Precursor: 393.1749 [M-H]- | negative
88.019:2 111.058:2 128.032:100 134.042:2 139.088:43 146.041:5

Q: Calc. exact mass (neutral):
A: 394.1816
Q: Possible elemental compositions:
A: C19H24F2N4O3 (+1.3 ppm), C13H25F2N8O2P (+4.0 ppm), C19H24F6N2 (-5.6 ppm); 92 CHNOPSFCl formulas within 10 ppm
Q: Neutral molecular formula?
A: C19H24F2N4O3
Q: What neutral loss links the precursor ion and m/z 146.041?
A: C10H18FN3O3
Q: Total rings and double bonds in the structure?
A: 9
Q: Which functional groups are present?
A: amide; lactam; urea; benzene ring; pyrrolidine; aryl fluoride
Q: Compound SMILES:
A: CC(C)NC(=O)N1CCCC1C(=O)NC1CCN(c2c(F)cccc2F)C1=O
Q: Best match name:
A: (2S)-N2-[1-(2,6-difluorophenyl)-2-oxopyrrolidin-3-yl]-N1-(propan-2-yl)pyrrolidine-1,2-dicarboxamide
Q: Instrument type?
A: Bruker timsTOF Pro 2
Q: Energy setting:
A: 60 eV
Q: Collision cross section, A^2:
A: 196.3
